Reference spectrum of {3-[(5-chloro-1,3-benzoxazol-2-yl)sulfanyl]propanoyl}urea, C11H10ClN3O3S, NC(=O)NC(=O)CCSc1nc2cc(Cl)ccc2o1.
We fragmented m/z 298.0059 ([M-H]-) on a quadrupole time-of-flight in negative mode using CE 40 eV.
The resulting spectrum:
151.991 (40, C7H3ClNO-), 167.002 (7), 183.964 (100, C7H3ClNOS-)
